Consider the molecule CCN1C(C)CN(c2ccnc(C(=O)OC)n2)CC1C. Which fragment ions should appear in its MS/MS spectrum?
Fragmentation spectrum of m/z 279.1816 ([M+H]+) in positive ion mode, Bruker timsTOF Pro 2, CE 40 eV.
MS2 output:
mass_to_charge = { 86.0968, 107.0608, 132.0597, 133.0777, 134.0717, 149.0852, 151.1235, 152.1187, 163.0980, 163.1235, 164.1209, 165.1390, 174.1030, 175.1005, 177.1137, 177.1395, 191.1298, 194.0930, 219.1612, 234.1243 };
rel_int = { 78, 55, 41, 42, 312, 50, 75, 59, 101, 148, 56, 113, 259, 52, 61, 401, 58, 69, 1000, 113 };
annotation = ["C5H12N+", "", "", "C8H9N2+", "C7H8N3+", "", "", "C8H14N3+", "C8H11N4+", "", "", "", "C10H12N3+", "", "C9H13N4+", "", "C10H15N4+", "C9H12N3O2+", "C12H19N4+", "C12H16N3O2+"]
